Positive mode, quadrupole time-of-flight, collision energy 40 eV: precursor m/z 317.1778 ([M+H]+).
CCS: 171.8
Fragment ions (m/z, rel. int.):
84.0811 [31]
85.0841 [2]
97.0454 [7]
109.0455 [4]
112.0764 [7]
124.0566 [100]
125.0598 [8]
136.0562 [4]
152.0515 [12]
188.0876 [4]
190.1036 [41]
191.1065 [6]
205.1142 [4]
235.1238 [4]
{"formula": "C17H21FN4O", "smiles": "Cc1cnn(CC2CCCN2C(C(N)=O)c2ccc(F)cc2)c1", "name": "2-(4-fluorophenyl)-2-{2-[(4-methyl-1H-pyrazol-1-yl)methyl]pyrrolidin-1-yl}acetamide"}
